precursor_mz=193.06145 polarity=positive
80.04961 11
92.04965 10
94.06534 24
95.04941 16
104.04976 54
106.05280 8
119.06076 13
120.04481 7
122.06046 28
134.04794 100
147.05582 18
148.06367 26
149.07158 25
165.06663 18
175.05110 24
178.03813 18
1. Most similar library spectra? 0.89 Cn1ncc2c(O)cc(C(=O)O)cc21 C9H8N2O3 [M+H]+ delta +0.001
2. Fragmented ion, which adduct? [M+H]+
3. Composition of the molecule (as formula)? C9H8N2O3
4. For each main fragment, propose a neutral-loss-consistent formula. 149.07158 C8H9N2O+; 148.06367 C8H8N2O+; 134.04794 C7H6N2O+
5. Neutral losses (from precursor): CO2 (carbon dioxide) to 149.07158
6. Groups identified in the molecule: carboxylic acid; phenol; benzene ring; pyrazole
7. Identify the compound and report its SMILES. Cn1ncc2cc(C(=O)O)cc(O)c21
8. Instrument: Orbitrap ID-X
9. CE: NCE 45
